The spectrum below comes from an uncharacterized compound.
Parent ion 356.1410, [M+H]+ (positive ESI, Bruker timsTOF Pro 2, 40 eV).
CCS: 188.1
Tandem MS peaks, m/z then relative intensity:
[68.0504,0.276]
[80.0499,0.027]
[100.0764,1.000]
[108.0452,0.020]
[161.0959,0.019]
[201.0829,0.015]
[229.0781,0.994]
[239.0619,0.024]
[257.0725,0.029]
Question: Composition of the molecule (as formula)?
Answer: C19H18FN3O3
Question: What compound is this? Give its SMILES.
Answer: c1cc(F)ccc1-c1nc2ccc(NC(=O)C3CC(OC)CN3)cc2o1
